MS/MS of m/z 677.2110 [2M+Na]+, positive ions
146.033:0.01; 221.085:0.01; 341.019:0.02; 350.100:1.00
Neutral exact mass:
327.1107
Identify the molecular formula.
C18H17NO5
What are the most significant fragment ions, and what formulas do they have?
350.100 C18H17NNaO5+
Which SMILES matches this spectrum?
C(=O)(COc1ccccc1OC)N1CC(C(=O)O)c2ccccc21
Instrument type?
Bruker timsTOF Pro 2
Collision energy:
stepped 20/40/60 eV
CCS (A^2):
238.9
